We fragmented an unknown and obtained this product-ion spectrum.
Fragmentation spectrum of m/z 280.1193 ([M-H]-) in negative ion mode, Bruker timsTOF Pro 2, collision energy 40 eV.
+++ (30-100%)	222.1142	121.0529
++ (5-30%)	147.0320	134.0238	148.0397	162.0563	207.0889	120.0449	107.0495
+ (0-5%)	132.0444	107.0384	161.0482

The [M-H]- assignment implies a neutral mass of 280.1193 + 1.0073 = 281.1266 Da.
Entry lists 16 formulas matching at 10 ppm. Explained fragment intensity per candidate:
C14H19NO5 +0.9 ppm, 100%
C15H15N5O -3.9 ppm, 97%
C7H17ClFN9 -4.9 ppm, 79%
C12H16FN5O2 -7.9 ppm, 100%
C13H20N3O2P -9.7 ppm, 97%
Candidate C14H19NO5 preferred (+0.9 ppm, RDBE 6); candidates such as C12H16FN5O2 achieve the same coverage only with more heteroatom kinds.
Reading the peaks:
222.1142 C12H16NO3-, loss of C2H2O2
207.0889 C11H13NO3-, loss of C3H5O2
162.0563 C9H8NO2-, loss of C5H10O3
148.0397 C8H6NO2-, loss of C6H12O3
134.0238 C7H4NO2-, loss of C7H14O3
121.0529 C7H7NO-, loss of C7H11O4
120.0449 C7H6NO-, loss of C7H12O4
Possible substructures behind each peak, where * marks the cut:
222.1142 *Oc1ccc(NC(=O)COC(C)C)c(C)c1
148.0397 *Oc1ccc(NC(*)=O)c(C)c1
121.0529 *Nc1ccc(O*)cc1C
120.0449 *Nc1ccc(O*)cc1C
Candidate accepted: Cc1cc(OCC(=O)O)ccc1NC(=O)COC(C)C, C14H19NO5.
